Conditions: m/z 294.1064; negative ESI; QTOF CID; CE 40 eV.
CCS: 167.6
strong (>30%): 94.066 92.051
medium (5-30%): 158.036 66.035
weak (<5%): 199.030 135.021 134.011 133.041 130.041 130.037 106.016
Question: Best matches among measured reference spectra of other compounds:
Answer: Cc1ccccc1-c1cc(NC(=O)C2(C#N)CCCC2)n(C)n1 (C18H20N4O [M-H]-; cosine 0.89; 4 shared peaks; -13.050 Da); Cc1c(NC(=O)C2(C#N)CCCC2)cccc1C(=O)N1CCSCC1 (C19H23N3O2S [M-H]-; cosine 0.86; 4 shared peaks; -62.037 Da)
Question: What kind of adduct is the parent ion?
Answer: [M-H]-
Question: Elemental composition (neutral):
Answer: C14H15F2N3O2
Question: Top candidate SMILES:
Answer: N#CC1(C(=O)Nc2cccc(OCC(F)F)n2)CCCC1
